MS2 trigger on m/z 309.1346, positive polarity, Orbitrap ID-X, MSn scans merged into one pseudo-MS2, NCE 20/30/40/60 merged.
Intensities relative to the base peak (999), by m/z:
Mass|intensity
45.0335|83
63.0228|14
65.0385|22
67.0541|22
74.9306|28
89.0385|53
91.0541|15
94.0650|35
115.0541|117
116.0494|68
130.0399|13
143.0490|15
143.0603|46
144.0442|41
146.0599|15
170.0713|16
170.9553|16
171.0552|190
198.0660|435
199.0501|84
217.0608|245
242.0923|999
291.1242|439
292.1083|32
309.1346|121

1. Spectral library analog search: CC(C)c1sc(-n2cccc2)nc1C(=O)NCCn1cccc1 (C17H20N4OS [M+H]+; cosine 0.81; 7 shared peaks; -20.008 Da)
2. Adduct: [M+H]+
3. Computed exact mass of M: 308.1273
4. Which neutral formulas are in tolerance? C17H16N4O2 (0.0 ppm), C17H24OS2 (+1.5 ppm), C10H13FN10O (+5.0 ppm); 19 CHNOPSFCl formulas within 5 ppm
5. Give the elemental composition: C17H16N4O2
6. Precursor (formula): C17H17N4O2+
7. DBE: 12
8. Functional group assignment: amide; benzene ring; pyrazole
9. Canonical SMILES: O=C(NCCn1cccc1)c1[nH]nc2c1COc1ccccc1-2
